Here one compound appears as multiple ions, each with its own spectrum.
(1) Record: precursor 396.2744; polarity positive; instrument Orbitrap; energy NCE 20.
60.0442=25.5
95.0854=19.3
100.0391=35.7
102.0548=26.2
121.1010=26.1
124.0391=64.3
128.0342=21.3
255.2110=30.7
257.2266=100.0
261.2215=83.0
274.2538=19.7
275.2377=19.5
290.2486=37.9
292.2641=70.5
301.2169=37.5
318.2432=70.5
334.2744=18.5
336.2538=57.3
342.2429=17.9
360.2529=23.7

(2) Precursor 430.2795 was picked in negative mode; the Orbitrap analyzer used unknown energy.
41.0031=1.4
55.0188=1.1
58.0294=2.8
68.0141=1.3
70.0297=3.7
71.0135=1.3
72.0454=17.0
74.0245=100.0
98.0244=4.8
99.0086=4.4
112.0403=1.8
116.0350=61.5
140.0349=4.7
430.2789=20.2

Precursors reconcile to 431.2883 from 396.2744 as [M+H-2H2O]+, 431.2868 from 430.2795 as [M-H]-.
Formula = C22H41NO7
Fragments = from the [M+H-2H2O]+ precursor, 336.2538 C20H34NO3+, 261.2215 C18H29O+, 124.0391 C6H6NO2+, 102.0548 C4H8NO2+, 100.0391 C4H6NO2+
Np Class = Fatty acids; Sphingolipids; Sphingoid bases
Name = Sphingofungin D
Smiles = CCCCCCC(O)CCCCCCC=CC(O)C(O)C(O)C(NC(C)=O)C(=O)O
Main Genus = Aspergillus
